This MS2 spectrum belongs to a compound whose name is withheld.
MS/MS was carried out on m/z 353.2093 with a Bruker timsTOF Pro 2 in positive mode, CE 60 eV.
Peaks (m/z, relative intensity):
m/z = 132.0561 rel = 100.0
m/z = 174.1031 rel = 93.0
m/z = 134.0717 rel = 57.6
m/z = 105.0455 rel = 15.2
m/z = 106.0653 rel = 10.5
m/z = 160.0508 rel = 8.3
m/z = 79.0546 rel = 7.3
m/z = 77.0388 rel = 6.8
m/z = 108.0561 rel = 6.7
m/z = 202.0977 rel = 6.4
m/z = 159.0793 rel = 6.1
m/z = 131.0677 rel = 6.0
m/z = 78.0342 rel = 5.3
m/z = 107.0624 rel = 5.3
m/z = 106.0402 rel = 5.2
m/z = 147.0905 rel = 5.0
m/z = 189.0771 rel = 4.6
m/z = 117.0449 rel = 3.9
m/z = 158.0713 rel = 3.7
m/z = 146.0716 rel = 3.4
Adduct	[M+H]+
Formula	C19H24N6O
Smiles	Cc1cc(C(=O)N2CCCC(n3ccnc3)C2)c2cnn(C(C)C)c2n1
